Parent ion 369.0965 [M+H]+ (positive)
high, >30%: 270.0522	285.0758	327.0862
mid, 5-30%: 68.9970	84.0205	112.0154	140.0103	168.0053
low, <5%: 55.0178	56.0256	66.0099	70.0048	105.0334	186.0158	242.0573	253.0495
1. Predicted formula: C20H16O7
2. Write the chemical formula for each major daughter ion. 327.0862 C18H15O6+; 285.0758 C16H13O5+
3. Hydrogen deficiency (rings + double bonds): 13
4. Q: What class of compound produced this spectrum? Phenylpropanoids and polyketides > Flavonoids
5. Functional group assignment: ester; methoxy; benzene ring
6. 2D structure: COc1c(OC(C)=O)cc(OC(C)=O)c2c(=O)cc(-c3ccccc3)oc12
7. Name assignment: 5,7-Diacetoxy-8-methoxyflavone
8. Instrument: Orbitrap ID-X, MSn scans merged into one pseudo-MS2
9. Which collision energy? stepped or merged NCE 15/20/40/60
